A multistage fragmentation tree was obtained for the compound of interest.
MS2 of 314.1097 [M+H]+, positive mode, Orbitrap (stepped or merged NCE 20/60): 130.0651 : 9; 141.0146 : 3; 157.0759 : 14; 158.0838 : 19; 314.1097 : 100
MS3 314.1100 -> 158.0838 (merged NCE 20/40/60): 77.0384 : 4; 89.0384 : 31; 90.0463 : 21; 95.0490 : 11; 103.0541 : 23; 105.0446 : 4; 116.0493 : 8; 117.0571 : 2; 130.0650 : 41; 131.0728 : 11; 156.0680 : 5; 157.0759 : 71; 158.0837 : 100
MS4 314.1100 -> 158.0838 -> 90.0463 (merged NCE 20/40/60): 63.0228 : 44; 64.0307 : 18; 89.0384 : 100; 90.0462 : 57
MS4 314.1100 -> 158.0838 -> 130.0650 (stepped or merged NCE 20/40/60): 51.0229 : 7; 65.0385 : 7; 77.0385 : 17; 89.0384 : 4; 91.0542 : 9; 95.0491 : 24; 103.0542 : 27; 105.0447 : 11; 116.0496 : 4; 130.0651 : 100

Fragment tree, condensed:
C17H14F2N3O+ -(C7H4F2NO)-> C10H10N2+ -(C3H4N2)-> C7H6+
C17H14F2N3O+ -(C7H4F2NO)-> C10H10N2+ -(CH2N)-> C9H8N+
{"formula": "C17H13F2N3O", "smiles": "O=C(NCc1ccc(-n2ccnc2)cc1)c1ccc(F)c(F)c1", "name": "3,4-DIFLUORO-N-{[4-(1H-IMIDAZOL-1-YL)PHENYL]METHYL}BENZAMIDE"}
